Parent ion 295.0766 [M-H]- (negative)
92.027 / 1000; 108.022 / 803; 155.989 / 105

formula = C13H16N2O4S
groups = sulfone, phenol, benzene ring
smiles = CC(C)c1noc(C(C)S(=O)(=O)c2ccc(O)cc2)n1
instrument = Bruker timsTOF Pro 2
collision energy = 40 eV
ccs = 165.7
